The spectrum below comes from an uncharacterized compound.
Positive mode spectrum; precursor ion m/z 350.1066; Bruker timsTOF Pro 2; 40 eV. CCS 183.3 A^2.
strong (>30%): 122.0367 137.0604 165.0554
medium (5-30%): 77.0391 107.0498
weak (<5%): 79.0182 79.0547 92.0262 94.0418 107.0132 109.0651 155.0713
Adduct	[M+H]+
Neutral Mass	349.0984
Precursor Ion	C17H20NO5S+
Fragments	165.0554 C9H9O3+, 137.0604 C8H9O2+, 122.0367 C7H6O2+
Diagnostic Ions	77.0391 = phenyl
Formula	C17H19NO5S
Rdbe	9
Groups	amide, sulfone, methoxy, benzene ring
Smiles	COc1cc(OC)cc(C(=O)NCCS(=O)(=O)c2ccccc2)c1
